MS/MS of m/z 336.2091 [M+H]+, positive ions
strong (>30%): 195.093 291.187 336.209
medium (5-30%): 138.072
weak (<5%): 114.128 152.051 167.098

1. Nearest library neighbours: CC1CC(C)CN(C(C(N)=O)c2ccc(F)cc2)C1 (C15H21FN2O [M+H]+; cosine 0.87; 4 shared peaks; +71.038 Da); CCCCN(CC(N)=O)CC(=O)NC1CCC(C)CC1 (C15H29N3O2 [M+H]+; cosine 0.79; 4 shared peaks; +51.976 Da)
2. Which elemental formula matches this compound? C18H26FN3O2
3. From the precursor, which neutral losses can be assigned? CH3NO (formamide (or NH3 + CO)) to 291.187
4. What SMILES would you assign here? CC1CCCC(C)N1C(=O)CN(C)C(C(N)=O)c1cccc(F)c1
5. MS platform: Bruker timsTOF Pro 2
6. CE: 20 eV
7. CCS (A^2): 180.3
